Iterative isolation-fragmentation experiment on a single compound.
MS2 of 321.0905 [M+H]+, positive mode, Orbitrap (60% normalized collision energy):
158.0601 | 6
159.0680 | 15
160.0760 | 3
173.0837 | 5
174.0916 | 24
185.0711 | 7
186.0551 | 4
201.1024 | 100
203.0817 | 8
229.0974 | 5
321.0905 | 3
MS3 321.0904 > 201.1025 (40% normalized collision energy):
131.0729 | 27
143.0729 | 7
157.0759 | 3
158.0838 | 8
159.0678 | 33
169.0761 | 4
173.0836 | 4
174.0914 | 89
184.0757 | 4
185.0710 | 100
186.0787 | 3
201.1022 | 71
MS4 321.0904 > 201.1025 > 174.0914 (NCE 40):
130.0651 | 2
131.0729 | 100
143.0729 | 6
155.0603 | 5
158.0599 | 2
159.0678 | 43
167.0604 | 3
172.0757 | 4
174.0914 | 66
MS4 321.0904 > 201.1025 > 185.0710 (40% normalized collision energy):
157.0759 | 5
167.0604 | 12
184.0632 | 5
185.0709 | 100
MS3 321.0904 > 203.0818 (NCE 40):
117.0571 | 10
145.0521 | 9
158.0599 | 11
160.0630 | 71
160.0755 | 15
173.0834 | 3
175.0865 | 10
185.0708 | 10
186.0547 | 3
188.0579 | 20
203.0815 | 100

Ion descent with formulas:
C15H17N2O4S+ -(C3H4O3S)-> C12H13N2O+ -(CHN)-> C11H12NO+
C15H17N2O4S+ -(C3H4O3S)-> C12H13N2O+ -(CH4)-> C11H9N2O+
C15H17N2O4S+ -(C4H6O2S)-> C11H11N2O2+
- Empirical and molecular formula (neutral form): C15H16N2O4S
- Translate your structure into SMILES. C1(NC(=O)c2ccnc3ccc(OC)cc23)CCS(=O)(=O)C1
